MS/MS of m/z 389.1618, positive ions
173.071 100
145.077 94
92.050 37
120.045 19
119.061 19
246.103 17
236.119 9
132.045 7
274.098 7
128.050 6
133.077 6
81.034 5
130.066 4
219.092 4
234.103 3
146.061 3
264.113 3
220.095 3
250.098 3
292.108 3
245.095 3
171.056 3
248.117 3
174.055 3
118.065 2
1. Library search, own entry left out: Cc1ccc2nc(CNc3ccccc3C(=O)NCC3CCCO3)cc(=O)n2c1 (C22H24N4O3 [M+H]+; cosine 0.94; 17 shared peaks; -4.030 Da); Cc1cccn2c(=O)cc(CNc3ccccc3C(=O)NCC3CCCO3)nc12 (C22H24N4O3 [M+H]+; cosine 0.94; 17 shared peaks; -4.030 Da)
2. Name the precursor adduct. [M+H]+
3. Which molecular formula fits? C22H20N4O3
4. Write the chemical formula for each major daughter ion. 173.071 C10H9N2O+, 145.077 C9H9N2+, 92.050 C6H6N+
5. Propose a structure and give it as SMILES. Cc1ccc2nc(CNc3ccccc3C(=O)NCc3ccco3)cc(=O)n2c1
6. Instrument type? Bruker timsTOF Pro 2
7. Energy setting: 60 eV
8. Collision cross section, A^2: 194.1
